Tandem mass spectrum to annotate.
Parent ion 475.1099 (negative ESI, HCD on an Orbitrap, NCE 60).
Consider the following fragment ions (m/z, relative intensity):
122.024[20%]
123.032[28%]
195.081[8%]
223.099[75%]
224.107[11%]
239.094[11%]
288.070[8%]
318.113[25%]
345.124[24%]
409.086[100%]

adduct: [M+Cl]-
neutral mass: 440.1406
formula: C23H24N2O5S
smiles: COc1ccc(OC)c(NS(=O)(=O)c2ccc(NC(=O)CCc3ccccc3)cc2)c1
